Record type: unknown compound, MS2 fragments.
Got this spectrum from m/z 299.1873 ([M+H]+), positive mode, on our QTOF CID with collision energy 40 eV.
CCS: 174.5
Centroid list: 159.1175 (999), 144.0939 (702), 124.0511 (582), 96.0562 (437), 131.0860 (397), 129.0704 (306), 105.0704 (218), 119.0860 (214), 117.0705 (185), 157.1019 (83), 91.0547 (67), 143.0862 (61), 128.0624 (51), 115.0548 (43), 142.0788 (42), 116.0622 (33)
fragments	159.1175 C12H15+; 144.0939 C11H12+; 124.0511 C5H6N3O+
formula	C17H22N4O
smiles	Cc1n[nH]c(CC(=O)N2CCCC2c2cccc(C)c2C)n1
